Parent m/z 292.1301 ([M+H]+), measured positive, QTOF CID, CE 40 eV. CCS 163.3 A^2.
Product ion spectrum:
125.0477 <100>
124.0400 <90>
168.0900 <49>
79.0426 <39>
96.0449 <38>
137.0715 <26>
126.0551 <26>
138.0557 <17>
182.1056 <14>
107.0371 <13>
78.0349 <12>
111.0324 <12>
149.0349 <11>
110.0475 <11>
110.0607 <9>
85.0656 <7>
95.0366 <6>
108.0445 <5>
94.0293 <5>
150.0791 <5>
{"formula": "C14H17N3O4", "smiles": "C1(c2nnc(COc3cccnc3OC)o2)CCCOC1"}
